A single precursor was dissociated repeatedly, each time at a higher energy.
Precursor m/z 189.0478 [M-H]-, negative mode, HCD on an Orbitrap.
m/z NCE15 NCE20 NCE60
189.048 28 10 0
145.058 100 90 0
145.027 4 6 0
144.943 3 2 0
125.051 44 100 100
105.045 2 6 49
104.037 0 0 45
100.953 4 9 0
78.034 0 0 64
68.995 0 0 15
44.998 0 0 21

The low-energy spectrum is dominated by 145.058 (C6H7F2N2-), the high-energy spectrum by 125.051 (C6H6FN2-).
Fragments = 145.058 C6H7F2N2-, 125.051 C6H6FN2-, 105.045 C6H5N2-, 104.037 C6H4N2-, 78.034 C5H4N-, 44.998 CHO2-
Formula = C7H8F2N2O2
Smiles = Cc1cc(C(F)F)nn1CC(=O)O
